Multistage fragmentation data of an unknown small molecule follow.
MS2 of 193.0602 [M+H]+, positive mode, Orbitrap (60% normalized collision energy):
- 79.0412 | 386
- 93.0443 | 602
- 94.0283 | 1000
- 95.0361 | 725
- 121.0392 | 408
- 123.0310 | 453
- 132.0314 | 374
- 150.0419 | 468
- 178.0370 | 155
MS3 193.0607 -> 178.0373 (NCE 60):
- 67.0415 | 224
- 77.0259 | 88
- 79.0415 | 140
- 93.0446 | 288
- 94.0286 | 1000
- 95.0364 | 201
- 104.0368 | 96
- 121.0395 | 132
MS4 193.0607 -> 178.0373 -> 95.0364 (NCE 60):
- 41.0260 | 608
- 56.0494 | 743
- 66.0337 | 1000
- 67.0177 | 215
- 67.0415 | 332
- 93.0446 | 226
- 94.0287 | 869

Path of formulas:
C9H9N2O3+ -(CH3)-> C8H6N2O3+
Formula: C9H8N2O3
Name: 7-Methoxypyrazolo[1,5-a]pyridine-3-carboxylic acid
Smiles: COc1cccc2c(C(=O)O)cnn12
